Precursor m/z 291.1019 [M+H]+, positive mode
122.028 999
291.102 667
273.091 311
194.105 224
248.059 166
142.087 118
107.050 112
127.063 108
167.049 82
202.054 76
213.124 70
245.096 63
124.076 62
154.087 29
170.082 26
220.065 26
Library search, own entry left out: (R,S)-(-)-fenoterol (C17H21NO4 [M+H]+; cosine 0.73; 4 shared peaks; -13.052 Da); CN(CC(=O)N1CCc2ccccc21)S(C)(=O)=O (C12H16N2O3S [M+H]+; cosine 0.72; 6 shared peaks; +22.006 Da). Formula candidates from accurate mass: C11H15F5O3 (+1.7 ppm), C16H15FO4 (-2.8 ppm), C11H18N2O5S (+3.4 ppm), C9H12F6N4 (-6.9 ppm); 44 CHNOPSFCl formulas within 10 ppm. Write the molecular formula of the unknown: C11H18N2O5S. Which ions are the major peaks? 273.091 C11H17N2O4S+, 248.059 C9H14NO5S+, 194.105 C10H14N2O2+, 142.087 C7H12NO2+, 122.028 C3H8NO2S+. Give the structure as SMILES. CN(CC(=O)N1C2CCC1C(C(=O)O)C2)S(C)(=O)=O. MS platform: Bruker timsTOF Pro 2. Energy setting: 20 eV. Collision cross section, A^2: 160.0.
